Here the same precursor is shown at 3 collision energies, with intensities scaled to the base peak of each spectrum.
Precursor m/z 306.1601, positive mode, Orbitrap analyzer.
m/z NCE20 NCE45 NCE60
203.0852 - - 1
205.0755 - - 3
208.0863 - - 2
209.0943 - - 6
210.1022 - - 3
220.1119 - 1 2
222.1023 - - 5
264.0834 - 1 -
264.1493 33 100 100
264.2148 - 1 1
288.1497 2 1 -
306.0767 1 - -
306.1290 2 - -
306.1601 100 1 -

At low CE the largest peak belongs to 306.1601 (C19H20N3O+); by high CE, 264.1493 (C17H18N3+) is largest.
Identify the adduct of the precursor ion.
[M+H]+
Based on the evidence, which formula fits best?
C19H19N3O
SMILES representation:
CC(=O)Nc1nc2c(c(-c3ccccc3)c1C#N)CCCCC2
Which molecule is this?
N-(3-cyano-4-phenyl-6,7,8,9-tetrahydro-5H-cyclohepta[b]pyridin-2-yl)acetamide
